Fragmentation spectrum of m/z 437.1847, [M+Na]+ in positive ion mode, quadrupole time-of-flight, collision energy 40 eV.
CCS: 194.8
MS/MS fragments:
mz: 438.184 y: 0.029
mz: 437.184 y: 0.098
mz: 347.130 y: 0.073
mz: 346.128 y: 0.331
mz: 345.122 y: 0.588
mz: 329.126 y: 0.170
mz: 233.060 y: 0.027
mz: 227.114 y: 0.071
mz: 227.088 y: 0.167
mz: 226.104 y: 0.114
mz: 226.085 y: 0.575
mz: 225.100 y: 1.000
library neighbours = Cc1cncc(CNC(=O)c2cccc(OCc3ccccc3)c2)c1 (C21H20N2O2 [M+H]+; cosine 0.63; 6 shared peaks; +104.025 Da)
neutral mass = 414.1943
candidate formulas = C26H26N2O3 (+2.7 ppm), C21H27ClN6O (+4.8 ppm), C14H32FN6O3PS (-5.7 ppm), C19H23FN8O2 (+6.5 ppm), C23H36Cl2S (+9.7 ppm); 115 CHNOPSFCl formulas within 10 ppm
formula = C26H26N2O3
fragments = 346.128 C19H19N2NaO3+, 329.126 C19H18N2NaO2+, 227.114 C12H16N2NaO+, 226.085 C12H13NNaO2+, 225.100 C12H14N2NaO+
smiles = O=C(Nc1ccccc1)C1CCN(C(=O)c2ccccc2OCc2ccccc2)CC1
